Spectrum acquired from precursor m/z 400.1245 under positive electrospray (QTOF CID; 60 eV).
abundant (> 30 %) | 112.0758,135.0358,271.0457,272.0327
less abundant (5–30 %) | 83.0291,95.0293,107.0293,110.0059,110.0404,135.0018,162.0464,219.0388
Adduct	[M+H]+
Formula	C19H18FN5O2S
Smiles	CC1(C)C(=O)NCCN1C(=O)c1nc(-c2cccs2)n(-c2ccc(F)cc2)n1
